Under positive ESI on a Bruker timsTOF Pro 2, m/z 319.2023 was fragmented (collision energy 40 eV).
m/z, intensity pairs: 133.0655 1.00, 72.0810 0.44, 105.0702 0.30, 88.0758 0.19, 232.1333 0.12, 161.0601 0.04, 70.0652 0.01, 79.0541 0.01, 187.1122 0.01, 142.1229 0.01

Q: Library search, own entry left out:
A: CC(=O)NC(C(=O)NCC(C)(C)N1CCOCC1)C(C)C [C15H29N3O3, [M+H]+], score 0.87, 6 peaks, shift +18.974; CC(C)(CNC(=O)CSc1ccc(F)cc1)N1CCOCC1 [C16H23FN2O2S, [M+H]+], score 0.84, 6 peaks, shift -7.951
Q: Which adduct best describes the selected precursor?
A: [M+H]+
Q: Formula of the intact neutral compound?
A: C18H26N2O3
Q: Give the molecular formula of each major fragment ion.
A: 232.1333 C14H18NO2+, 161.0601 C10H9O2+, 133.0655 C9H9O+, 105.0702 C8H9+, 88.0758 C4H10NO+, 72.0810 C4H10N+
Q: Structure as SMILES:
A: c12ccccc1OCC(C(=O)NCC(C)(C)N1CCOCC1)C2
Q: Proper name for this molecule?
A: N-[2-methyl-2-(morpholin-4-yl)propyl]-3,4-dihydro-2H-1-benzopyran-3-carboxamide
